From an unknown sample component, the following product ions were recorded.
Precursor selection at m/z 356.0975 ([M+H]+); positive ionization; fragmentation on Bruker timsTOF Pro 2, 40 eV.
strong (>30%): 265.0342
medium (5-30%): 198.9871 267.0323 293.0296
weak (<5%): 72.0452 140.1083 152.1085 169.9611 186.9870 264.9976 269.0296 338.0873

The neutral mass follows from [M+H]+ as 356.0975 - 1.0073 = 355.0902 Da.
The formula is C15H22BrN3O2 (+1.9 ppm, RDBE 6).
Fragment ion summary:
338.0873 C15H21BrN3O+, loss of water (H2O)
293.0296 C13H14BrN2O+, loss of C2H9NO
265.0342 C12H14BrN2+, loss of C3H9NO2
264.9976 C11H10BrN2O+, loss of C4H13NO
198.9871 C7H8BrN2+, loss of C8H15NO2
186.9870 C6H8BrN2+, loss of C9H15NO2
The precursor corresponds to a C15H22BrN3O2 species with structure C(=O)(CC1(O)CCCN(c2cc(C)c(Br)cn2)C1)N(C)C.
